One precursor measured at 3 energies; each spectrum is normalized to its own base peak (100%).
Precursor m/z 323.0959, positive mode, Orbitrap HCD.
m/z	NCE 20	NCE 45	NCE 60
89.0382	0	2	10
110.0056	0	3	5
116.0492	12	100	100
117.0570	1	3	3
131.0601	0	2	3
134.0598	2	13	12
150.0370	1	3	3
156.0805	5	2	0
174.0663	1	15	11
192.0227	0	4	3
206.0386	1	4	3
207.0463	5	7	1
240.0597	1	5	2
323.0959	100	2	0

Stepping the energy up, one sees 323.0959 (C17H15N4OS+) lose its lead to 116.0492 (C8H6N+).
Question: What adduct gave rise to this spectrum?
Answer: [M+H]+
Question: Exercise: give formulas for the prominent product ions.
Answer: 116.0492 C8H6N+
Question: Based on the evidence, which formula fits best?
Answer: C17H14N4OS
Question: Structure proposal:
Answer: N#Cc1ccccc1Cn1nc(-c2cccs2)n(C2CC2)c1=O
